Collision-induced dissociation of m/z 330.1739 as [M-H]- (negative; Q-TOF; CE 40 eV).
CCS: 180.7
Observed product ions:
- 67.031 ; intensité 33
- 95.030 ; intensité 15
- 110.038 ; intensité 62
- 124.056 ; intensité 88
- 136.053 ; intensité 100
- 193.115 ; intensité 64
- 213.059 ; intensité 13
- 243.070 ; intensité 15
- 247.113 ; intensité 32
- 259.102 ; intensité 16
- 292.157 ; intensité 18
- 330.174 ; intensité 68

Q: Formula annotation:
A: C17H22FN5O
Q: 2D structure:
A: CC(NC(=O)c1cc[nH]n1)c1cc(F)ccc1N1CCN(C)CC1
Q: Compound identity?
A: N-{1-[5-fluoro-2-(4-methylpiperazin-1-yl)phenyl]ethyl}-1H-pyrazole-3-carboxamide
